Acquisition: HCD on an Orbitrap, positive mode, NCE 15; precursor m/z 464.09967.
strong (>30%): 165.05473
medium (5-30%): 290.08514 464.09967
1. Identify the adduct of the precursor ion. [M+H]+
2. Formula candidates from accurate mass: C22H22FNO5S2 (+0.1 ppm), C12H26ClF3N3O6PS (+0.7 ppm), C17H17F4N5O4S (-2.9 ppm); 178 CHNOPSFCl formulas within 5 ppm
3. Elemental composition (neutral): C22H22FNO5S2
4. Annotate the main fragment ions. 165.05473 C9H9O3+
5. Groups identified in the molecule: amide; sulfone; methoxy; benzene ring; thiophene; aryl fluoride
6. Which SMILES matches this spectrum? COc1ccc(C(=O)NCC(c2cccs2)S(=O)(=O)c2ccc(F)c(C)c2)c(OC)c1
